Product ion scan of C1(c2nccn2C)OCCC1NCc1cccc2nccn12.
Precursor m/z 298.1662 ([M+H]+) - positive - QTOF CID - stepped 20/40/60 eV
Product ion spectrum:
77.0392 2
78.0346 3
95.0609 4
104.0499 5
119.0611 11
131.0612 100
146.0721 3
147.0793 2
180.1138 2
225.1144 6
280.1562 3
298.1669 49
